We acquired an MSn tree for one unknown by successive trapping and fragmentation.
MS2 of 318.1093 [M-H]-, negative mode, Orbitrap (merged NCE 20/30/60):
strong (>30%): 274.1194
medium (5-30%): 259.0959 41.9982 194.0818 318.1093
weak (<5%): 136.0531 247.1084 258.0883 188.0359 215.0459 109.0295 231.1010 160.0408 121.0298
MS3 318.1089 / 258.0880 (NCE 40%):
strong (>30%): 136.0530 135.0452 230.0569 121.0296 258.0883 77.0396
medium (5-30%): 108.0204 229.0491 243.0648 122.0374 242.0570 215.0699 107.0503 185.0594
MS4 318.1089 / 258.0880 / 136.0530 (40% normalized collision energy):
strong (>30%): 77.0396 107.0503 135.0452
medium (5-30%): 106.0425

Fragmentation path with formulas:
C15H16N3O5-, minus C2H4O2 gives C13H12N3O3-, minus C5H4N3O gives C8H8O2-
Question: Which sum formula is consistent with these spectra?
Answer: C15H17N3O5
Question: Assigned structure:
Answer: COc1cc(C(=O)Nc2cnn(CC(=O)O)c2)cc(OC)c1C
Question: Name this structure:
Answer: 2-[4-(3,5-dimethoxy-4-methylbenzamido)-1H-pyrazol-1-yl]acetic acid
